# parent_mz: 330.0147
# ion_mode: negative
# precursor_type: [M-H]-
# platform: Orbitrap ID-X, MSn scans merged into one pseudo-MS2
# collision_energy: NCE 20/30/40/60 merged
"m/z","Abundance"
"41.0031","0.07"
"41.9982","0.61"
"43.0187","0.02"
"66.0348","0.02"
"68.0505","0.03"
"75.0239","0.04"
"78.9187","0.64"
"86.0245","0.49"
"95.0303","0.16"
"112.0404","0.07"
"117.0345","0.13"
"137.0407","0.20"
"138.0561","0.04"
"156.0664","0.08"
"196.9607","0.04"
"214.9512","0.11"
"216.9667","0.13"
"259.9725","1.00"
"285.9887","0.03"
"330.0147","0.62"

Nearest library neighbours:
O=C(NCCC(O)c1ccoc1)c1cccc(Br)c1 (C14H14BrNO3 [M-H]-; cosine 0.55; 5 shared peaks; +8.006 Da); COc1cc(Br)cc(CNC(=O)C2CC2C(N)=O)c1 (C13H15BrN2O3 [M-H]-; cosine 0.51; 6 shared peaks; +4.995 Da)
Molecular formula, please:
C13H15BrFNO3
Which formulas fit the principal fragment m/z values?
259.9725 C9H8BrFNO2-; 137.0407 C8H6FO-; 86.0245 C3H4NO2-; 78.9187 Br-; 41.9982 CNO-
Class-specific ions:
78.9187 = bromide; 41.9982 = cyanate
Proposed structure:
N(C(=O)C(C)(O)c1ccc(F)c(Br)c1)C1CC(O)C1
